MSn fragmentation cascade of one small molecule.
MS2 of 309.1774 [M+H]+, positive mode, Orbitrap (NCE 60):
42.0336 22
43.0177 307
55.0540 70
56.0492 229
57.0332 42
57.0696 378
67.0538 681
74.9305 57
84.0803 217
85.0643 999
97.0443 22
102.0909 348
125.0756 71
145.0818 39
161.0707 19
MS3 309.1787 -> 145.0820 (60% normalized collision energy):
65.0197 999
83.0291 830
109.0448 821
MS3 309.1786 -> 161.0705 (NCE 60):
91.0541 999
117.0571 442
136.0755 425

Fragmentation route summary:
C14H24F3N2O2+ -(C6H13FN2O2)-> C8H11F2+
Determine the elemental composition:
C14H23F3N2O2
Proposed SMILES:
O=C(NCC1CCCC(C(F)(F)F)C1)NCC1CCCO1
